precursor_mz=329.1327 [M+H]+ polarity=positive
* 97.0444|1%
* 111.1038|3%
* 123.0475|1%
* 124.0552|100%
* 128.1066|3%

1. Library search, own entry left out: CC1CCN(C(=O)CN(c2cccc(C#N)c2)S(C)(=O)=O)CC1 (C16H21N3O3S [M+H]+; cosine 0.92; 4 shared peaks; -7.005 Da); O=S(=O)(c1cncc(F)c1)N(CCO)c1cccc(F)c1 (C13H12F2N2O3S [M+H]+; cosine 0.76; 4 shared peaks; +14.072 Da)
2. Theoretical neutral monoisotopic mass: 328.1257
3. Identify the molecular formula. C15H21FN2O3S
4. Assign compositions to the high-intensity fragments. 124.0552 C7H7FN+
5. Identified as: N-(3-fluorophenyl)-N-[2-(4-methylpiperidin-1-yl)-2-oxoethyl]methanesulfonamide
6. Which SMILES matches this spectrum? CC1CCN(C(=O)CN(c2cccc(F)c2)S(C)(=O)=O)CC1
7. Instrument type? Orbitrap ID-X
8. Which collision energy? NCE 60%
